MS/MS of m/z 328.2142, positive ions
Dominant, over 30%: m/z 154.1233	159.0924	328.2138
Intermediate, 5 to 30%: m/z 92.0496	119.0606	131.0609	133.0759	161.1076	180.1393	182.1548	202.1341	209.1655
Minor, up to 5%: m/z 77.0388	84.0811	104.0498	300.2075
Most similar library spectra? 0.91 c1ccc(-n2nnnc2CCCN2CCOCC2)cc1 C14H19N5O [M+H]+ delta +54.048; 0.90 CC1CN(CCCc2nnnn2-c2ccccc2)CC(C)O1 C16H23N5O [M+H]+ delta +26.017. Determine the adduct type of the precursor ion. [M+H]+. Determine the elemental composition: C18H25N5O. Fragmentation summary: 182.1548 C11H20NO+, 180.1393 C11H18NO+, 154.1233 C9H16NO+. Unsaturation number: 9. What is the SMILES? c1ccc(-n2nnnc2CCCN2CCOC3CCCCC32)cc1. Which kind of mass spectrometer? Bruker timsTOF Pro 2. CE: stepped 20/40/60 eV. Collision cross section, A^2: 179.2.
